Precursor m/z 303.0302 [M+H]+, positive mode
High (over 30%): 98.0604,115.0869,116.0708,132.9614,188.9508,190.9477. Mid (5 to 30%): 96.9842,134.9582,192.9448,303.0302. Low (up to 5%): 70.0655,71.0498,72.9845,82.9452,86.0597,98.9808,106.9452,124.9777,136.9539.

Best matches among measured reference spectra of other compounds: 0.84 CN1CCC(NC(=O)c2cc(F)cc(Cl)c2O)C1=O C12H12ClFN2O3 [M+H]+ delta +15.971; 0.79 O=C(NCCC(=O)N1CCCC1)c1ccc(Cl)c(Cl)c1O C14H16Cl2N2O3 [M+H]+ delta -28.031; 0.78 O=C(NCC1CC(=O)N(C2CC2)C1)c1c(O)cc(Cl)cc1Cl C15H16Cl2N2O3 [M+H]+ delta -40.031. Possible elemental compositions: C11H4ClFN8 (-0.7 ppm), C12H12Cl2N2O3 (+1.4 ppm), C17H7N2O2P (-5.3 ppm); 74 CHNOPSFCl formulas within 10 ppm. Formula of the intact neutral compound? C12H12Cl2N2O3. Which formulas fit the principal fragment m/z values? 188.9508 C7H3Cl2O2+, 132.9614 C5H3Cl2+, 115.0869 C5H11N2O+. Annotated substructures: amide; phenol; benzene ring; aryl chloride. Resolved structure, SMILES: Clc1cc(Cl)cc(O)c1C(=O)N1CC(CC(N)=O)C1. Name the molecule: 2-[1-(2,4-dichloro-6-hydroxybenzoyl)azetidin-3-yl]acetamide. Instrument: Bruker timsTOF Pro 2. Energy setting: stepped 20/40/60 eV. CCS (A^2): 164.0.
